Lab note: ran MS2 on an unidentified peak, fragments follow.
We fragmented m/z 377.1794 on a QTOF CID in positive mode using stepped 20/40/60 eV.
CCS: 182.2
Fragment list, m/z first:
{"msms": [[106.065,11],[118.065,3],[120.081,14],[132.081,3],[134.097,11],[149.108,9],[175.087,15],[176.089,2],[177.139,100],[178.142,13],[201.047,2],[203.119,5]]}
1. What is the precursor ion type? [M+H]+
2. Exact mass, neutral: 376.1711
3. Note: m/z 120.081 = C8H10N+
4. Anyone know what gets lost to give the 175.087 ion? C9H12F2N2O
5. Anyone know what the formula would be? C19H22F2N4O2
6. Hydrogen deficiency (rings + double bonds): 10
7. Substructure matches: aniline nitrogen; urea; benzene ring; pyridine
8. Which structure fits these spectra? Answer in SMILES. C1CCN(c2ccccc2)CCN1C(=O)Nc1cccnc1OCC(F)F
9. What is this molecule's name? N-[2-(2,2-difluoroethoxy)pyridin-3-yl]-4-phenyl-1,4-diazepane-1-carboxamide
